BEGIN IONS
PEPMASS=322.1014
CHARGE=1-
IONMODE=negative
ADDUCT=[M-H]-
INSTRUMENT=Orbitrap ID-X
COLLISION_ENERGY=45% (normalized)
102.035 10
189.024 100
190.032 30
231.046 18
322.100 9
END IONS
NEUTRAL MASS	323.1092
FORMULA	C18H17N3OS
SMILES	Cc1ccc(C(=O)c2sc(NCc3ccccc3)nc2N)cc1
